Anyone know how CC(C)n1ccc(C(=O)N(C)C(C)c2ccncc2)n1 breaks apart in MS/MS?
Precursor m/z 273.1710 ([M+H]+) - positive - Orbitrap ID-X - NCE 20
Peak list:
273.1713;100 C15H21N4O+
136.0995;33 C8H12N2+
168.1133;7 C8H14N3O+
106.0651;5 C7H8N+
135.0917;4 C8H11N2+
